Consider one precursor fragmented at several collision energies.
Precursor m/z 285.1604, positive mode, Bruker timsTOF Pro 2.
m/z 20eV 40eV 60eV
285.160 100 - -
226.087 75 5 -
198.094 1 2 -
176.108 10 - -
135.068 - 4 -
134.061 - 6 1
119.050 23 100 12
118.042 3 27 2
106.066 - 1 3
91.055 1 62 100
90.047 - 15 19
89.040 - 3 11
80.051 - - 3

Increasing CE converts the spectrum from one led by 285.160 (C17H21N2O2+) to one led by 91.055 (C7H7+).
{"adduct": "[M+H]+", "fragments": "226.087 C14H12NO2+, 119.050 C8H7O+, 118.042 C8H6O+, 91.055 C7H7+, 90.047 C7H6+, 89.040 C7H5+", "formula": "C17H20N2O2", "smiles": "Cc1ccc(OCc2cccc(C(=O)NC(C)C)c2)cn1"}
